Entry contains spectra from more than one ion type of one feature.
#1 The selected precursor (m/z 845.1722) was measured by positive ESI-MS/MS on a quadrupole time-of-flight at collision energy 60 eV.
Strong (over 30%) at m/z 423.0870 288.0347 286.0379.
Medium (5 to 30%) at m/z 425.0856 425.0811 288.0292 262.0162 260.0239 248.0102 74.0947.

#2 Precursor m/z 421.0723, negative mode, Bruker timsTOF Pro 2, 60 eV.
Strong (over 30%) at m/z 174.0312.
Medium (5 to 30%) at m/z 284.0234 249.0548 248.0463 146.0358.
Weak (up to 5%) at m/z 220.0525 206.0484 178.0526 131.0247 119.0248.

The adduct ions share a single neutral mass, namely 422.0825 from 845.1722 as [2M+H]+, 422.0796 from 421.0723 as [M-H]-.
Formula	C18H19ClN4O4S
Fragments	from the [2M+H]+ precursor, 286.0379 C14H9ClN3O2+, 74.0947 C4H12N+
Smiles	CCN(CC)S(=O)(=O)c1cc(C(=O)Nc2ccc3[nH]c(=O)[nH]c3c2)ccc1Cl
Name	4-chloro-3-(diethylsulfamoyl)-N-(2-oxo-2,3-dihydro-1H-1,3-benzodiazol-5-yl)benzamide
